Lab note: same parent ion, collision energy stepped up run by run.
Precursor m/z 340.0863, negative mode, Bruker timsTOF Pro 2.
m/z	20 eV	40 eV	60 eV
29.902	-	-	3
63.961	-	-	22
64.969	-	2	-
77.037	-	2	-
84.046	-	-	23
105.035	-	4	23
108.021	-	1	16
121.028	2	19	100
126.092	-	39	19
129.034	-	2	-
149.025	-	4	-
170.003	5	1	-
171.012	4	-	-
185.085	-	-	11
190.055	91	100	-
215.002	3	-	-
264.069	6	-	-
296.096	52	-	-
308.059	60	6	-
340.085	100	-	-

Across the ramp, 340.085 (C15H18NO6S-) is the base peak at the low end and 121.028 (C7H5O2-) at the high end.
adduct	[M-H]-
formula	C15H19NO6S
name	3-({2,2-dimethyl-3-oxabicyclo[3.1.0]hexan-1-yl}sulfamoyl)-4-methoxybenzoic acid
smiles	COc1ccc(C(=O)O)cc1S(=O)(=O)NC12CC1COC2(C)C
